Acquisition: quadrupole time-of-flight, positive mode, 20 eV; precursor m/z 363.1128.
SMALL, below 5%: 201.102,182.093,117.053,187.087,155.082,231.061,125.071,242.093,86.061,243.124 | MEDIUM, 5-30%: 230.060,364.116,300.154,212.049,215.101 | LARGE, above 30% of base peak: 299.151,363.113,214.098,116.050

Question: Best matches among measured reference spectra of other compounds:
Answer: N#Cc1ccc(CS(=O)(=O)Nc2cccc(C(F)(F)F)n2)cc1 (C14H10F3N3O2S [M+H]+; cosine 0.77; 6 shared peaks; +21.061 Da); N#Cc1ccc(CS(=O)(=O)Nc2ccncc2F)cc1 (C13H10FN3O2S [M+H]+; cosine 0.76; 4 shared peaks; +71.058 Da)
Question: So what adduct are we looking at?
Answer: [M+H]+
Question: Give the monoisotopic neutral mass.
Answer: 362.1049
Question: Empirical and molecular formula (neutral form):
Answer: C16H18N4O4S
Question: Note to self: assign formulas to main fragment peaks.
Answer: 182.093 C8H12N3O2+; 116.050 C8H6N+
Question: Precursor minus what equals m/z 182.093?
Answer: C8H7NO2S
Question: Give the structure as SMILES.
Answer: CCc1nnc(C2CN(S(=O)(=O)Cc3cccc(C#N)c3)CCO2)o1
Question: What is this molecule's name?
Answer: 3-({[2-(5-ethyl-1,3,4-oxadiazol-2-yl)morpholin-4-yl]sulfonyl}methyl)benzonitrile
